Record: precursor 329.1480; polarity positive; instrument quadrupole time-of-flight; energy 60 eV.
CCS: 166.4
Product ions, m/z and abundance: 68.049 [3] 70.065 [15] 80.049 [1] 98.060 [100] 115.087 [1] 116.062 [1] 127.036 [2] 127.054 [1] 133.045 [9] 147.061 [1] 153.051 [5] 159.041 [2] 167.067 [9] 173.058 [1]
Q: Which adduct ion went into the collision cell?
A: [M+H]+
Q: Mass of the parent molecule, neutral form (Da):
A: 328.1399
Q: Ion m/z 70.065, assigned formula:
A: C4H8N+
Q: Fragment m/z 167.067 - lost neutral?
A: C6H11FN2O2
Q: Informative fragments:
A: 70.065 = pyrrolinium (proline/pyrrolidine immonium)
Q: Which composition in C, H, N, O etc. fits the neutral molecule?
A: C16H19F3N2O2
Q: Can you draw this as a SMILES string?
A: O=C(CC(C)c1ccc(C(F)(F)F)cc1)NC1CC(=O)N(C)C1
Q: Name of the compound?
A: N-(1-methyl-5-oxopyrrolidin-3-yl)-3-[4-(trifluoromethyl)phenyl]butanamide
